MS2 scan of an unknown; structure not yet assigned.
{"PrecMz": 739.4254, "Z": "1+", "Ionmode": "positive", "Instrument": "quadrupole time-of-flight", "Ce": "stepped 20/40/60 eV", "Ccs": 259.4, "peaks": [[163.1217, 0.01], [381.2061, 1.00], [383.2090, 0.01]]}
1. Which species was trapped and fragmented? [2M+Na]+
2. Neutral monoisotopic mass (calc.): 358.2169
3. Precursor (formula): C40H54F2N8NaO2+
4. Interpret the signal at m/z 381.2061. C20H27FN4NaO+
5. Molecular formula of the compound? C20H27FN4O
6. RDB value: 9
7. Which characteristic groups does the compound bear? tertiary amine, urea, benzene ring, indole, pyrrolidine, aryl fluoride
8. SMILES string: c1c(CCNC(=O)N2CCC(N3CCCC3)C2)c2ccc(F)cc2n1C
